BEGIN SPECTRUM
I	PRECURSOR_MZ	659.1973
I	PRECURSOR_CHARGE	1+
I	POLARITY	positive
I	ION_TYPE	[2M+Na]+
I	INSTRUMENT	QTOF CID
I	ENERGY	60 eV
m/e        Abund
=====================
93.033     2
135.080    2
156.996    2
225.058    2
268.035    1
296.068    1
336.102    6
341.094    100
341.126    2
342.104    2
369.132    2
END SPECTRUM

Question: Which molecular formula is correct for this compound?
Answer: C16H18N2O3S
Question: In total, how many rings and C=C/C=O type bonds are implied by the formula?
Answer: 9
Question: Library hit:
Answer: 2-(2,4-dimethylbenzenesulfonamido)-2-phenylacetamide
Question: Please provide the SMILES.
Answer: Cc1ccc(S(=O)(=O)NC(C(N)=O)c2ccccc2)c(C)c1
